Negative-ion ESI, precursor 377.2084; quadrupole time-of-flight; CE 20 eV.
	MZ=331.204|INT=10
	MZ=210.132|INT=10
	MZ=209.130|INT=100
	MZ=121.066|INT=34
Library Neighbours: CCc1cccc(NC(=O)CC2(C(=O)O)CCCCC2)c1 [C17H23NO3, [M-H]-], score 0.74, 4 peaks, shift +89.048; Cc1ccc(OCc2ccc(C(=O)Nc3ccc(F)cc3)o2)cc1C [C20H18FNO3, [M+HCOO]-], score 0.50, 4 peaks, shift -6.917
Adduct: [M+HCOO]-
Formula: C19H28N2O3
Precursor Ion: C20H29N2O5-
Neutral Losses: CH2O2 (formic acid from the adduct) to 331.204
Groups: amide, benzene ring
Smiles: CCNC(=O)C1(NC(=O)CCOc2ccc(C)c(C)c2)CCCC1
Name: 1-[3-(3,4-dimethylphenoxy)propanamido]-N-ethylcyclopentane-1-carboxamide
